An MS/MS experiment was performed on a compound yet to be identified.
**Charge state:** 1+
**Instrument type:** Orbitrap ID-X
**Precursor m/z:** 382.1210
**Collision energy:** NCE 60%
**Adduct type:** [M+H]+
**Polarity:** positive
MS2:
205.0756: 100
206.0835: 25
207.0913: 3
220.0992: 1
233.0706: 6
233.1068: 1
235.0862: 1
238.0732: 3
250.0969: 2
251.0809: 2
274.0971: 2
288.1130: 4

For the [M+H]+ case the neutral comes to 382.1210 - 1.0073 = 381.1137 Da.
There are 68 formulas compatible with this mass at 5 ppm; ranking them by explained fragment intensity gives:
C14H20N7O2PS +0.1 ppm, 100%
C12H23N5O5S2 -0.9 ppm, 100%
C20H19N3O3S -2.6 ppm, 100%
C20H16FN3O4 +3.3 ppm, 100%
Candidates C20H19N3O3S and C12H23N5O5S2 share identical fragment coverage; final call C20H19N3O3S (-2.6 ppm, RDBE 13).
Reading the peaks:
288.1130 C18H14N3O+, loss of C2H6O2S
233.0706 C15H9N2O+, loss of C5H11NO2S
205.0756 C14H9N2+, loss of C6H11NO3S
These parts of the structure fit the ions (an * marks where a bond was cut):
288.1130 *CCC(*)NC(=O)c1cc(-c2ccccn2)nc2ccccc12
233.0706 *C(=O)c1cc(-c2ccccn2)nc2ccccc12
205.0756 *c1cc(-c2ccccn2)nc2ccccc12
State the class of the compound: Organic acids and derivatives > Carboxylic acids and derivatives > Amino acids, peptides, and analogues
Answer: C20H19N3O3S, CSCCC(NC(=O)c1cc(-c2ccccn2)nc2ccccc12)C(=O)O
